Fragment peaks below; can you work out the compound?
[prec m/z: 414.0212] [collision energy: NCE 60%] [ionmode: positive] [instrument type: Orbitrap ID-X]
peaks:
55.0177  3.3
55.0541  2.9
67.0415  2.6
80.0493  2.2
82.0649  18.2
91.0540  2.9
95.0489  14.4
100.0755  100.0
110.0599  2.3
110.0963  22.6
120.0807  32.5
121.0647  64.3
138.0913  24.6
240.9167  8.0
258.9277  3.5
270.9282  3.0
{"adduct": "[M+H]+", "formula": "C16H17BrClN3O3", "np_class": "Alkaloids; Anthranilic acid alkaloids", "groups": "ketone; alcohol; secondary amine; benzene ring; piperidine; pyrimidine; aryl chloride", "smiles": "O=c1c2cc(Cl)c(Br)cc2ncn1CC(=O)CC1NCCCC1O", "name": "Halofuginone", "reported_from": "Hydrangea febrifuga"}
